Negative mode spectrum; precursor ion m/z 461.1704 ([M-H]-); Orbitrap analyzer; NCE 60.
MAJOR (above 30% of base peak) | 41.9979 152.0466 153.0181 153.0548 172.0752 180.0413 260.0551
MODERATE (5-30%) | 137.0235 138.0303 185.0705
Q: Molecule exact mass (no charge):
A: 462.1791
Q: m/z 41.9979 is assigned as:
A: CNO-
Q: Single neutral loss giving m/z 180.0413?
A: C17H17N2O2
Q: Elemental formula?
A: C26H26N2O6
Q: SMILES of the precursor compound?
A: COc1cc(C(=O)N(Cc2ccco2)Cc2cc3ccc(C)cc3[nH]c2=O)cc(OC)c1OC
Q: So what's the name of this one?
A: N-(2-furylmethyl)-N-[(2-hydroxy-7-methyl-3-quinolinyl)methyl]-3,4,5-trimethoxybenzamide
